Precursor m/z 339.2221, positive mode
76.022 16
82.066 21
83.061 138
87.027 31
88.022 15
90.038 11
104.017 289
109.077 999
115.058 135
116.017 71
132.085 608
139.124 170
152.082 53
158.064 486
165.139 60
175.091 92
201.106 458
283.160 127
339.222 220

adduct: [M+H]+
formula: C17H30N4OS
smiles: Cc1nn(C(C)(C)C)cc1C(C)NC(=O)N1CCSCCC1C
instrument: Bruker timsTOF Pro 2
collision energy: 20/40/60 eV combined
ccs: 183.2
